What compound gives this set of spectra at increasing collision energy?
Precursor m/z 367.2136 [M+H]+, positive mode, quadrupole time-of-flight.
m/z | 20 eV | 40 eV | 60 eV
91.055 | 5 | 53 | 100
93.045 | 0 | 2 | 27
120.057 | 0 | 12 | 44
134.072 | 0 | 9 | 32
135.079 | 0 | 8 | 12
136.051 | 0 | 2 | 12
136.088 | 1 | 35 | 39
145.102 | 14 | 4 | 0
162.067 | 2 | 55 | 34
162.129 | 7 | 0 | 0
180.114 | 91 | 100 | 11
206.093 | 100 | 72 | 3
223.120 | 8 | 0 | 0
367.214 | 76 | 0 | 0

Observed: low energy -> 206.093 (C10H12N3O2+) base peak; high energy -> 91.055 (C7H7+) base peak.
fragments: 206.093 C10H12N3O2+, 180.114 C9H14N3O+, 162.067 C8H8N3O+, 145.102 C11H13+, 136.088 C7H10N3+, 136.051 C6H6N3O+, 134.072 C7H8N3+, 120.057 C6H6N3+
formula: C21H26N4O2
smiles: O=C(Nc1cccnc1N1CCOCC1)NC(Cc1ccccc1)C1CC1
name: 3-(1-cyclopropyl-2-phenylethyl)-1-[2-(morpholin-4-yl)pyridin-3-yl]urea
